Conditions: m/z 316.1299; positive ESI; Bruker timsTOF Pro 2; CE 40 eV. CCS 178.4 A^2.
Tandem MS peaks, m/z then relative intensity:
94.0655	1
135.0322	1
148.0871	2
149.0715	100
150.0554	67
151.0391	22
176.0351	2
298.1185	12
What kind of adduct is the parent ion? [M+H]+. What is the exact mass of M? 315.1219. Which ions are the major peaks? 298.1185 C16H16N3O3+; 151.0391 C8H7O3+; 150.0554 C8H8NO2+; 149.0715 C8H9N2O+. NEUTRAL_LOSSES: H2O (water) to 298.1185. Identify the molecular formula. C16H17N3O4. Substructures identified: carboxylic acid, amide, methoxy, benzene ring, pyrazole. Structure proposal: COc1cc(NC(=O)c2n[nH]c3c2CCCC3)ccc1C(=O)O. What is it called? 2-methoxy-4-(4,5,6,7-tetrahydro-1H-indazole-3-amido)benzoic acid.
